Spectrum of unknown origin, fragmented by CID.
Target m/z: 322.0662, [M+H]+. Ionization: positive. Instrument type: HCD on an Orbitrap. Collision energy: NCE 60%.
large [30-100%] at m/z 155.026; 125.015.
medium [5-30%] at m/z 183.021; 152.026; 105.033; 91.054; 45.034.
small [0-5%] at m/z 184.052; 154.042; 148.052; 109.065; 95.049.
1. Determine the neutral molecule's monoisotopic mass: 321.0590
2. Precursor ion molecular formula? C16H17ClNO2S+
3. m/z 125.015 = C7H6Cl+
4. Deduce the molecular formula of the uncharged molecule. C16H16ClNO2S
5. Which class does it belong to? Carboxylic acids and derivatives / Amino acids, peptides, and analogues
6. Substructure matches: ester; methoxy; tertiary amine; benzene ring; thiophene; aryl chloride
7. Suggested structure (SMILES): Clc1ccccc1C(C(=O)OC)N1CCc2sccc2C1
8. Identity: clopidogrel
